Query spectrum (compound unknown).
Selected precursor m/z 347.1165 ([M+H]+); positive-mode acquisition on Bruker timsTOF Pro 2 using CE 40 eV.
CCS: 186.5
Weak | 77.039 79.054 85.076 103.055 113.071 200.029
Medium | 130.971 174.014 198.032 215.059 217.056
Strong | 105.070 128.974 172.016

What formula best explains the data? C18H19ClN2O3. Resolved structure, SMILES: Cc1ccc(CC(=O)N2CCN(C(=O)c3ccc(Cl)o3)CC2)cc1.
